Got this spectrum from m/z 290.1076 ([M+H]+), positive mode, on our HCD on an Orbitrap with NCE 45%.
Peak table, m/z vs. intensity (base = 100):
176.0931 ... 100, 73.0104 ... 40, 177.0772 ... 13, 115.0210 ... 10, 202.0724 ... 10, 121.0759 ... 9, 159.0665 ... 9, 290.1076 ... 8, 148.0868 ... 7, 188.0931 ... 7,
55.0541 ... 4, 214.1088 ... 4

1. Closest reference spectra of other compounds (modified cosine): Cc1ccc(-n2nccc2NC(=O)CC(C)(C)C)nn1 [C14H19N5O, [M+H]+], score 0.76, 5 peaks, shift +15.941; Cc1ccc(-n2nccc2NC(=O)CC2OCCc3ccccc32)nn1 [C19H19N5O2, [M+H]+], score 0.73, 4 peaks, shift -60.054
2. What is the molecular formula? C13H15N5OS
3. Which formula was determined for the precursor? C13H16N5OS+
4. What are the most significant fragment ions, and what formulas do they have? 176.0931 C8H10N5+; 115.0210 C5H7OS+; 73.0104 C3H5S+
5. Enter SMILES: Cc1nc(-c2ccnc(NC(=O)CC3CSC3)c2)n[nH]1
